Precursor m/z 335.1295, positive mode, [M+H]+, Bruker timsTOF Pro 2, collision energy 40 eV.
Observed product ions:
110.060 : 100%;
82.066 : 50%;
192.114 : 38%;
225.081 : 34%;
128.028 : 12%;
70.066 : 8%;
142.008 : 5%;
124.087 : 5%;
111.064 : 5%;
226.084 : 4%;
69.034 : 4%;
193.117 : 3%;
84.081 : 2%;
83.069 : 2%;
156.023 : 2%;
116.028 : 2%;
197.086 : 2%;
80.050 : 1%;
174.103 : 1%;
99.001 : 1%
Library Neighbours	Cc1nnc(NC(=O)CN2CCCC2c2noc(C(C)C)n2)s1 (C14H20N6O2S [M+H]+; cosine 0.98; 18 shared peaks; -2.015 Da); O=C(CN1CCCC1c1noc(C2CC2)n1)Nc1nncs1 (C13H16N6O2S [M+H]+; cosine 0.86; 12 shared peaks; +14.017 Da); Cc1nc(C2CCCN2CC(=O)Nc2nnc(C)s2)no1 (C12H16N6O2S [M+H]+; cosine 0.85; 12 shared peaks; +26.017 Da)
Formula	C14H18N6O2S
Precursor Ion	C14H19N6O2S+
Fragments	192.114 C10H14N3O+; 110.060 C6H8NO+; 82.066 C5H8N+
Rdbe	9
Smiles	Cc1nnc(NC(=O)CN2CCCC2c2noc(C3CC3)n2)s1
Name	2-[2-(5-cyclopropyl-1,2,4-oxadiazol-3-yl)pyrrolidin-1-yl]-N-(5-methyl-1,3,4-thiadiazol-2-yl)acetamide
